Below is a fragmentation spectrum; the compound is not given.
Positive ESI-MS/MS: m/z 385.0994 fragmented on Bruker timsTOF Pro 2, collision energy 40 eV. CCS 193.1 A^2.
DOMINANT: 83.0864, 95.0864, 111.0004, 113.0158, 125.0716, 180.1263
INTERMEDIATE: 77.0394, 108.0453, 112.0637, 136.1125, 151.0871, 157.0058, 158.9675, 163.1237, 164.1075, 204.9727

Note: [M+H]+ assumed; M = 385.0994 - 1.0073 = 384.0921 Da.
173 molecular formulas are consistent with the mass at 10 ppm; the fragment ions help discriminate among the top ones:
C14H22ClFN2O5S -0.2 ppm, 100%
C10H21ClN8O2S2 +1.0 ppm, 100%
C12H18F2N4O6S +1.6 ppm, 100%
C17H21ClN2O4S +2.8 ppm, 100%
The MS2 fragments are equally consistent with C17H21ClN2O4S and with C10H21ClN8O2S2; C17H21ClN2O4S is the formula (+2.8 ppm, RDBE 8).
Fragment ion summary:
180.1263 C10H16N2O+, loss of C7H6ClO3S
164.1075 C10H14NO+, loss of C7H8ClNO3S
136.1125 C9H14N+, loss of C8H8ClNO4S
125.0716 C6H9N2O+, loss of C11H13ClO3S
113.0158 C6H6Cl+, loss of C11H16N2O4S
83.0864 C6H11+, loss of C11H11ClN2O4S
77.0394 C6H5+, loss of C11H17ClN2O4S; phenyl
Observed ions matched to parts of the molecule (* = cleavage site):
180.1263 *Nc1onc(C2CCCCC2)c1C
164.1075 *c1onc(C2CCCCC2)c1C
113.0158 *c1ccc(Cl)cc1*
83.0864 *C1CCCCC1
The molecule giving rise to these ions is COc1ccc(Cl)cc1S(=O)(=O)Nc1onc(C2CCCCC2)c1C (C17H21ClN2O4S).
